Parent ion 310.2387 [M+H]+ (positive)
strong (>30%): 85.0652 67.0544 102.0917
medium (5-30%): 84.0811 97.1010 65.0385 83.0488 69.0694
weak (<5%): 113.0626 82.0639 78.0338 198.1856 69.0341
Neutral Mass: 309.2304
Formula: C18H31NO3
Precursor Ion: C18H32NO3+
Fragments: 102.0917 C5H12NO+; 85.0652 C5H9O+; 67.0544 C5H7+
Smiles: C1CC(N(CC2CCCO2)C(=O)C2CCOCC2)CCC1C
Name: N-(4-methylcyclohexyl)-N-[(oxolan-2-yl)methyl]oxane-4-carboxamide
Instrument: Bruker timsTOF Pro 2
Collision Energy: 60 eV
Ccs: 177.4
